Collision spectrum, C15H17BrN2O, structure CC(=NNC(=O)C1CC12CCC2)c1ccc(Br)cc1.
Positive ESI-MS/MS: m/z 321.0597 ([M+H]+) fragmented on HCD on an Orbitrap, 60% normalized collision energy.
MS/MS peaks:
Major (>30%) | 172.960 182.955 195.976
Moderate (5-30%) | 53.038 76.031 79.054 81.070 94.041 96.044 154.949 168.965
Minor (<5%) | 42.034 75.023 95.049 197.992
